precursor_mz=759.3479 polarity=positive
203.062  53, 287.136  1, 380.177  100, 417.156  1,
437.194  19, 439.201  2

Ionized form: [2M+H]+. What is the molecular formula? C22H22FN3O2. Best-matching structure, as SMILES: Cc1c(C(=O)N2CCC(Oc3ccccc3)CC2)cnn1-c1ccc(F)cc1. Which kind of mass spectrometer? Bruker timsTOF Pro 2. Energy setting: 20/40/60 eV combined. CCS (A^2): 280.9.
